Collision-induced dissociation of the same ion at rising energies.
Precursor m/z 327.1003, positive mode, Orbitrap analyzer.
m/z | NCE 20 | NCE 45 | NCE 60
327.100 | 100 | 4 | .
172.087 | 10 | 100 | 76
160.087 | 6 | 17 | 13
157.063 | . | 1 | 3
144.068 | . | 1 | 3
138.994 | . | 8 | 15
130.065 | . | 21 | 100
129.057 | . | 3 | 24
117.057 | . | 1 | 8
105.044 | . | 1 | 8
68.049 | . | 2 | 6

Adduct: [M+H]+
Fragments: 172.087 C10H10N3+; 160.087 C9H10N3+; 138.994 C7H4ClO+
Formula: C17H15ClN4O
Smiles: c1cc(Cl)cc(C(=O)NCc2cc(-c3ccccn3)nn2C)c1
